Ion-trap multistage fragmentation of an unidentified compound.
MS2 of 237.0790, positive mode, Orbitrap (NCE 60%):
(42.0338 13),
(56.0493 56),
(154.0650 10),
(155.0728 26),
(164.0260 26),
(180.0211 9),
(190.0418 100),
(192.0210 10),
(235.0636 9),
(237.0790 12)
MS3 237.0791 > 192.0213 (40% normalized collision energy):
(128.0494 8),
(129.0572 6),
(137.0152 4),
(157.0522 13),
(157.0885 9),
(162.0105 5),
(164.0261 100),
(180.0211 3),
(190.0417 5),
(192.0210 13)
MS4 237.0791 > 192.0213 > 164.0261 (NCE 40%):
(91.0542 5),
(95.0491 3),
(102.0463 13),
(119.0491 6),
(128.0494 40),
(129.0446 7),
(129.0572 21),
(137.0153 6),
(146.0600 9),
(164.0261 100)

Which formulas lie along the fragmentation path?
C12H14ClN2O+ -(C2H7N)-> C10H7ClNO+ -(CO)-> C9H7ClN+
Precursor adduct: [M+H]+
Formula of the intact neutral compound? C12H13ClN2O
Proposed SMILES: O=C1Nc2cc(Cl)ccc2C12CCNCC2
